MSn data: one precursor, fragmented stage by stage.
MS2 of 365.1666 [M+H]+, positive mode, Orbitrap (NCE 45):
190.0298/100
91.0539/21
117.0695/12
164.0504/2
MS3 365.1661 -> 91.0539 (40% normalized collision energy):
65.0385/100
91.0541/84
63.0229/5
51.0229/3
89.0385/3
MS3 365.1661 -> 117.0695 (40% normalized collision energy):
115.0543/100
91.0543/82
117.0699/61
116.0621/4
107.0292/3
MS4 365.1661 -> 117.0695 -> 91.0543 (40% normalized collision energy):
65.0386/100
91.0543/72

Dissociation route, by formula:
C22H22FN2O2+ -(C15H15FN2O2)-> C7H7+
C22H22FN2O2+ -(C13H13FN2O2)-> C9H9+ -(C2H2)-> C7H7+
- Give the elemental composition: C22H21FN2O2
- Structure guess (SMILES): CC1C(Cc2ccccc2)CCN1C(=O)c1cc(F)c2[nH]c(=O)ccc2c1
